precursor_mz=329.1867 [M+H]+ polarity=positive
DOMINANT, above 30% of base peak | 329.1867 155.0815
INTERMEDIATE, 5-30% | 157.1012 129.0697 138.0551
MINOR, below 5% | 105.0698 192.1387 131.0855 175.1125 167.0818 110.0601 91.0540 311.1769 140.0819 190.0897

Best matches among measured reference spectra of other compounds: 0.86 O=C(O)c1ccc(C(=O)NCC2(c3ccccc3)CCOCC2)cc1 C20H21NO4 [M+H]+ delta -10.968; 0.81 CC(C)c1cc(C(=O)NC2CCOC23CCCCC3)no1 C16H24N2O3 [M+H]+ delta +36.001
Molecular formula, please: C19H24N2O3
Functional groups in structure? amide; benzene ring
Proposed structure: Cc1noc(C)c1CC(=O)NCC1(c2ccccc2)CCOCC1
Which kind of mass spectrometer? Orbitrap ID-X
CE: 20% (normalized)
